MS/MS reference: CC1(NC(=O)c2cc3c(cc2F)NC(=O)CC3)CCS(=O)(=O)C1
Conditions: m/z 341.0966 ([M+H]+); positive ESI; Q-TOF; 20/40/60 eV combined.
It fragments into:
ProductMz  I  label
109.0454  3  C7H6F+
122.0402  3  C7H5FN+
135.0484  2  C5H11O2S+
136.0560  11  C8H7FN+
150.0353  6  C8H5FNO+
164.0512  10  C9H7FNO+
192.0459  100  C10H7FNO2+
